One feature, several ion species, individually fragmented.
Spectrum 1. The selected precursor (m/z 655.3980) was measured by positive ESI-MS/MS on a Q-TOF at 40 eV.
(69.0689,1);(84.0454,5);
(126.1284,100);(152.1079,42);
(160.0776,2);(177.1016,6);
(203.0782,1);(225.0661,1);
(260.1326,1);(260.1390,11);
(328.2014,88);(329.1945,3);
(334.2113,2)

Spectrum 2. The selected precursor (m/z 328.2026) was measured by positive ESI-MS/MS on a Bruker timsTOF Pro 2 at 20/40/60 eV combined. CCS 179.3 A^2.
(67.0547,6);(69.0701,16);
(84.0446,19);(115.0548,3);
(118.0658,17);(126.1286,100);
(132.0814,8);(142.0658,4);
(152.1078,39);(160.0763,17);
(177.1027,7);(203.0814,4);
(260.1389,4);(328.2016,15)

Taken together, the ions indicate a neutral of 327.1954 from 655.3980 as [2M+H]+, 327.1953 from 328.2026 as [M+H]+.
1. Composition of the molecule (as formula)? C19H25N3O2
2. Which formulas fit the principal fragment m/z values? from the [2M+H]+ precursor, 328.2014 C19H26N3O2+; 260.1390 C14H18N3O2+; 177.1016 C10H13N2O+; 152.1079 C9H14NO+; 126.1284 C8H16N+
3. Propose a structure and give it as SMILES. O=C1CC(CNC(=O)N(C2CCCC2)C2CC2)c2ccccc2N1
